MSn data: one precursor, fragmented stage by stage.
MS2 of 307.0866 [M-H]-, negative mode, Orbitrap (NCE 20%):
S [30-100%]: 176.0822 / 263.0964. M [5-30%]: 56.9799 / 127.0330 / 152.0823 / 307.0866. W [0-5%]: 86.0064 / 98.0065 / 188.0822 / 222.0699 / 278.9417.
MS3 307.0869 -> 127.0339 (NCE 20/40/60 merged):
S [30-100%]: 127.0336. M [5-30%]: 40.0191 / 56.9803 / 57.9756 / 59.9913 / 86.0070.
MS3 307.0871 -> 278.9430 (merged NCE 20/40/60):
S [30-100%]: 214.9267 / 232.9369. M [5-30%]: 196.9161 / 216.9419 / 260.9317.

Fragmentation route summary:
C13H15N4O3S- -(C8H8N2O3)-> C5H7N2S-
Chemical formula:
C13H16N4O3S
Annotated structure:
C(Cc1nc(C(=O)O)cs1)NC(=O)c1c(C)nn(C)c1C
